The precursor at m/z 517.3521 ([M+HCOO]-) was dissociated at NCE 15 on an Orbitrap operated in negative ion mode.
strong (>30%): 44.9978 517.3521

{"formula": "C30H48O4", "rdbe": "7", "smiles": "CC(C(O)C=CC(C)(C)O)C1CCC2(C)C3C(=O)C=C4C(CCC(O)C4(C)C)C3(C)CCC12C"}
